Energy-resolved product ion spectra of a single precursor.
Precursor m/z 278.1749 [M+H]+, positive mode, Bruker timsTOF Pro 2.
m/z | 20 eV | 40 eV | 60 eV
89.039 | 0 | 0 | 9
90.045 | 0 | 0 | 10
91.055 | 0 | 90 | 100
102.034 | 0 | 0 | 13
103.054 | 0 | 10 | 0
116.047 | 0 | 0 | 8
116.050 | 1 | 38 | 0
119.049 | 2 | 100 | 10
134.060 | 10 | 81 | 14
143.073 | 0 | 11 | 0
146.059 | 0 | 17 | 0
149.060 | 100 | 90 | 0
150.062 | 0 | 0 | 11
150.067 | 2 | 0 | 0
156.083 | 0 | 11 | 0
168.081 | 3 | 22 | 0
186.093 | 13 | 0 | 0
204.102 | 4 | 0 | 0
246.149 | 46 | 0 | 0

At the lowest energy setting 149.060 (C9H9O2+) is the base peak; at the highest, 91.055 (C7H7+) is.
- Peak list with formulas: 246.149 C15H20NO2+; 186.093 C12H12NO+; 168.081 C12H10N+; 149.060 C9H9O2+; 146.059 C9H8NO+; 143.073 C10H9N+; 134.060 C8H8NO+; 119.049 C8H7O+
- Provide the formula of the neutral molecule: C16H23NO3
- Proposed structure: COCc1ccccc1C(=O)NC1CC(OC(C)C)C1
